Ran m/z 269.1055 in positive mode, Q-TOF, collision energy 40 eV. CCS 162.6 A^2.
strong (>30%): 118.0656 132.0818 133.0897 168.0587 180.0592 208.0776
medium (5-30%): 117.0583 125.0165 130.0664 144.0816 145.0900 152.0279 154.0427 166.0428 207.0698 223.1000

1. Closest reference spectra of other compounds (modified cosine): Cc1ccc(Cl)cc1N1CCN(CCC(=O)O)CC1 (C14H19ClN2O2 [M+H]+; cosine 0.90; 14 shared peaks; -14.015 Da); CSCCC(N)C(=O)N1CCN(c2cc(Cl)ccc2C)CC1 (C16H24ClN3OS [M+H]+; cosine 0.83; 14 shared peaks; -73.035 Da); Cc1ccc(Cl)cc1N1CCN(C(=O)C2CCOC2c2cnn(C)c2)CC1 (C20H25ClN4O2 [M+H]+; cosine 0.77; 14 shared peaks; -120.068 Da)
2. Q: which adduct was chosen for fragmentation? [M+H]+
3. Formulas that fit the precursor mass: C13H17ClN2O2 (+1.4 ppm), C9H15F3N4S (+4.7 ppm), C10H17FO7 (+8.9 ppm); 23 CHNOPSFCl formulas within 10 ppm
4. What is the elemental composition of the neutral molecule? C13H17ClN2O2
5. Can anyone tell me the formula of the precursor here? C13H18ClN2O2+
6. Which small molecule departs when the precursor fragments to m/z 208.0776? C2H5O2
7. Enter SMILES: Cc1ccc(Cl)cc1N1CCN(CC(=O)O)CC1
8. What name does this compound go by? 2-[4-(5-chloro-2-methylphenyl)piperazin-1-yl]acetic acid
